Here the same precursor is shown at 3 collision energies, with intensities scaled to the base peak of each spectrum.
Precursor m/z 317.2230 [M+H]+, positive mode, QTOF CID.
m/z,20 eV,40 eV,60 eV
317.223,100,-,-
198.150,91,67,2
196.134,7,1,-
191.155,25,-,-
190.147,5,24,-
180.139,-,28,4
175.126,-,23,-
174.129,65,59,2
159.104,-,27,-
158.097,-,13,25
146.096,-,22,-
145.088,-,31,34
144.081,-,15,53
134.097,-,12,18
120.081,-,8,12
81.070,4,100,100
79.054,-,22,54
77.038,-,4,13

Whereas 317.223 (C19H29N2O2+) is the most intense fragment under gentle conditions, 81.070 (C6H9+) prevails under harsh ones.
Formula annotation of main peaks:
198.150 C11H20NO2+; 191.155 C12H19N2+; 190.147 C12H18N2+; 180.139 C11H18NO+; 174.129 C12H16N+; 159.104 C11H13N+; 158.097 C11H12N+; 146.096 C10H12N+
Formula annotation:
C19H28N2O2
Canonical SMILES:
CCC1CN(C)c2ccccc2CN1C(=O)C1CCC(O)CC1
